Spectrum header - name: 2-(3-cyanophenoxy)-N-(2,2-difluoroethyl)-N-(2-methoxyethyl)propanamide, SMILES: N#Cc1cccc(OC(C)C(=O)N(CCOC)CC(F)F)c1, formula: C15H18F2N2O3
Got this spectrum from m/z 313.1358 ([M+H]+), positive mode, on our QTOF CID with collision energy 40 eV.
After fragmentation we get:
98.061:0.89
99.069:0.59
102.035:0.30
108.063:0.50
118.066:0.54
146.061:0.91
162.073:0.72
163.081:1.00
